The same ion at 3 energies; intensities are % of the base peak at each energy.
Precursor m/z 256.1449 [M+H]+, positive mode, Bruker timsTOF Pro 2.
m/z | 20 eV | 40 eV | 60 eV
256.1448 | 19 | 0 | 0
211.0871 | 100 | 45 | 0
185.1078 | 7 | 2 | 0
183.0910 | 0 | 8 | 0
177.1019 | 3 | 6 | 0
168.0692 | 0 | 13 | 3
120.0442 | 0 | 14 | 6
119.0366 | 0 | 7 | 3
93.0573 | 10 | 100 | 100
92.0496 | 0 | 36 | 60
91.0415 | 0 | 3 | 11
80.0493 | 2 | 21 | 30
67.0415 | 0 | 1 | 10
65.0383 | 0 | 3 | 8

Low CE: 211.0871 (C13H11N2O+) most intense. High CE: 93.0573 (C6H7N+) most intense.
FRAGMENTS	211.0871 C13H11N2O+, 120.0442 C7H6NO+, 93.0573 C6H7N+, 92.0496 C6H6N+, 91.0415 C6H5N+, 80.0493 C5H6N+
FORMULA	C15H17N3O
SMILES	CCNC(=O)c1ccc(NCc2ccncc2)cc1
